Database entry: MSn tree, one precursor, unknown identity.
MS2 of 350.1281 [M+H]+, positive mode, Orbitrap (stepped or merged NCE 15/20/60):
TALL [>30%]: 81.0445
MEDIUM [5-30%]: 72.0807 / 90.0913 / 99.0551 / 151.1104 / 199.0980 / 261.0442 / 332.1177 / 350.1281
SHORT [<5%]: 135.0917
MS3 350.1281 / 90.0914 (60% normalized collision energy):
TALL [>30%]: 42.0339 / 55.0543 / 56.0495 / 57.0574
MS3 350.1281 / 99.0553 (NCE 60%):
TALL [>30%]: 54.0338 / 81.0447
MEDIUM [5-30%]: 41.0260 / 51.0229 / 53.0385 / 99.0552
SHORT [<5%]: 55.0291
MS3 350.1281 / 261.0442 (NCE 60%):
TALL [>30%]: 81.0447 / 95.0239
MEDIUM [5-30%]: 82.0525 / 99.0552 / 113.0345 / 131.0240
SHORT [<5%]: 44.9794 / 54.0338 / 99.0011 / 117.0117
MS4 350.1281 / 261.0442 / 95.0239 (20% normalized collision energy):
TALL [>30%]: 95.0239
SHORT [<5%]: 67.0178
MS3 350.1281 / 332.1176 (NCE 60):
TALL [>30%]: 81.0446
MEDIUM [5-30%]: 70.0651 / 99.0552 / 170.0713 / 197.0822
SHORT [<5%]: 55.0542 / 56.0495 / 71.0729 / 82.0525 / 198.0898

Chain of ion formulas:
C15H20N5O3S+, minus C11H8N4O2S gives C4H12NO+
C15H20N5O3S+, minus C4H11NO gives C11H9N4O2S+
C15H20N5O3S+, minus H2O gives C15H18N5O2S+
FORMULA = C15H19N5O3S
SMILES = N(CC(C)(C)O)S(=O)(=O)c1ccc(C#N)cc1NCc1ccn[nH]1
